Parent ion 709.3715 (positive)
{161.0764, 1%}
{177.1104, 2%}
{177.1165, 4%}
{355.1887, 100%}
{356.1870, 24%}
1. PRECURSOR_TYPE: [2M+H]+
2. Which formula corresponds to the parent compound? C18H22N6O2
3. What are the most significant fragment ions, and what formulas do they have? 355.1887 C18H23N6O2+
4. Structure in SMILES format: Cn1cc(C2NC(=O)CCC2NC(=O)c2ccc(NC3CC3)nc2)cn1
5. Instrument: Bruker timsTOF Pro 2
6. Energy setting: 20 eV
7. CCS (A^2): 274.4
